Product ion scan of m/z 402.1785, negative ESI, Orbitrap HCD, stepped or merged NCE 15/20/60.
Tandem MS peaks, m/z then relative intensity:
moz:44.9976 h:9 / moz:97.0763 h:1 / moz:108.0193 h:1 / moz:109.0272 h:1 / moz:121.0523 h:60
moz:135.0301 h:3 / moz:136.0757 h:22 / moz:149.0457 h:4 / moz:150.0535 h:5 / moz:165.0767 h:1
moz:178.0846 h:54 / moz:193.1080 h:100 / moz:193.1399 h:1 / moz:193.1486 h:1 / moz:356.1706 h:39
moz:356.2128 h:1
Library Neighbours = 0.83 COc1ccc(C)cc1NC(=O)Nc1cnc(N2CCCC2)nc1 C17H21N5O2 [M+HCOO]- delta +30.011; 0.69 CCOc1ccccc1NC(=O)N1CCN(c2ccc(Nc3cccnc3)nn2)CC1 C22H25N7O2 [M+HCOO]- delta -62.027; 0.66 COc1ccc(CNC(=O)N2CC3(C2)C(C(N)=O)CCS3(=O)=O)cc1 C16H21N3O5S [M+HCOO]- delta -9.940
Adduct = [M+HCOO]-
Neutral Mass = 357.1801
Formula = C18H23N5O3
Smiles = COc1ccc(NC(=O)Nc2cnc(OC)nc2N2CCCC2)c(C)c1
